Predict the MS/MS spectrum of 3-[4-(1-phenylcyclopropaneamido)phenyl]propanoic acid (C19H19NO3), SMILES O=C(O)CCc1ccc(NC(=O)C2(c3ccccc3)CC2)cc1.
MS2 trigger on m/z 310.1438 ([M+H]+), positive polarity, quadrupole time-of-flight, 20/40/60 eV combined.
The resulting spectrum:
91.0550 : 40% <C7H7+>
115.0552 : 56% <C9H7+>
117.0707 : 100% <C9H9+>
172.0763 : 13% <C11H10NO+>
222.1281 : 9% <C16H16N+>
250.1232 : 72% <C17H16NO+>
282.1491 : 11% <C18H20NO2+>
292.1333 : 9% <C19H18NO2+>
310.1443 : 49% <C19H20NO3+>
Ion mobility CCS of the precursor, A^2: 178.6
